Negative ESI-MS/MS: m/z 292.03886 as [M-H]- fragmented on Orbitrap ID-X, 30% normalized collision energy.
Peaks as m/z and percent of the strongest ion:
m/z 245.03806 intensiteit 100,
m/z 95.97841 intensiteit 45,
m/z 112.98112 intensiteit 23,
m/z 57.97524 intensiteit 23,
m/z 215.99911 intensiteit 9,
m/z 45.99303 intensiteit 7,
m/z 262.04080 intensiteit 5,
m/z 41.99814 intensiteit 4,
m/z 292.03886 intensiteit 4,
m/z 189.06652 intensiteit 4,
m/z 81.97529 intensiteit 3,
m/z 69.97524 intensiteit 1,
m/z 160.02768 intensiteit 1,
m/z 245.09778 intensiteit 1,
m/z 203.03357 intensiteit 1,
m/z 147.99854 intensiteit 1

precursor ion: C12H10N3O4S-
diagnostic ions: 41.99814 = cyanate
formula: C12H11N3O4S
groups: amide; nitro; benzene ring; thiazole
smiles: CCOc1ccc(C(=O)Nc2ncc([N+](=O)[O-])s2)cc1
